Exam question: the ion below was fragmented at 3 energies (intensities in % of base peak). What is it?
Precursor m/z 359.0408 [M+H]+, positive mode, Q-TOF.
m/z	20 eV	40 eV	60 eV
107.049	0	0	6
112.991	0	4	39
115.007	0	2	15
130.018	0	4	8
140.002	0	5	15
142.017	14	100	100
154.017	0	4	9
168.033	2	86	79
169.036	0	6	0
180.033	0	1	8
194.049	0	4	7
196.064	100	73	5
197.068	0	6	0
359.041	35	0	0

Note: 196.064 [C9H11ClN3+] is the top peak at low CE, replaced by 142.017 [C5H5ClN3+] once the energy is high.
{"formula": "C13H15ClN4O2S2", "smiles": "O=S(=O)(NC1CCN(c2ncc(Cl)cn2)CC1)c1cccs1"}
